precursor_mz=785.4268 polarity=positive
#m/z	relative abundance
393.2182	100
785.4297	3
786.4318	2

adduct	[2M+H]+
neutral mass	392.2100
formula	C24H28N2O3
instrument	Bruker timsTOF Pro 2
collision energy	20 eV
ccs	282.7
